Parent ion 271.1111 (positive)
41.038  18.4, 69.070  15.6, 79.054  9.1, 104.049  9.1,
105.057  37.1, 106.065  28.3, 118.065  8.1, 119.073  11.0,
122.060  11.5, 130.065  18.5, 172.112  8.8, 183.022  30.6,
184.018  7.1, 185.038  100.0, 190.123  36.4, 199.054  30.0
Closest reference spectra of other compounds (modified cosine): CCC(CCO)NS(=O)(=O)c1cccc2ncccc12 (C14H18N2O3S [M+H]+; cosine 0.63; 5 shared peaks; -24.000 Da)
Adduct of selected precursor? [M+H]+
Exact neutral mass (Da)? 270.1038
Best-fit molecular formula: C12H18N2O3S
What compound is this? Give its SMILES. NS(=O)(=O)c1ccc(N2CCC(CO)CC2)cc1
Any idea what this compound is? 4-[4-(hydroxymethyl)piperidin-1-yl]benzenesulfonamide
Which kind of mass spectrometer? Orbitrap ID-X
Energy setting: 60% (normalized)
